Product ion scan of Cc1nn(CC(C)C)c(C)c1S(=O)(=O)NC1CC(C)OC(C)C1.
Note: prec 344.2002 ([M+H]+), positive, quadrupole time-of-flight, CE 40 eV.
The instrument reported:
176.0494	100
159.0228	78
288.1379	22
97.0763	20
232.1120	16
344.2011	9
202.0645	6
69.0701	6
178.0458	6
161.0184	5
Collision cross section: 186.7
